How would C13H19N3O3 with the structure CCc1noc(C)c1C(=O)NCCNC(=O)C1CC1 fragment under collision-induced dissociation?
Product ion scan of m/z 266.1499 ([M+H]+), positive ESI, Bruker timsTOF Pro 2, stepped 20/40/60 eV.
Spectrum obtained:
67.029 : 2 (C3H3N2+)
68.013 : 51 (C3H2NO+)
69.034 : 22 (C4H5O+)
96.045 : 50 (C5H6NO+)
111.056 : 7 (C5H7N2O+)
111.092 : 57 (C6H11N2+)
112.040 : 3 (C5H6NO2+)
112.076 : 39 (C6H10NO+)
138.056 : 100 (C7H8NO2+)
153.066 : 24 (C7H9N2O2+)
155.083 : 3 (C7H11N2O2+)
180.114 : 16 (C9H14N3O+)
181.098 : 69 (C9H13N2O2+)
198.125 : 35 (C9H16N3O2+)
266.151 : 25 (C13H20N3O3+)
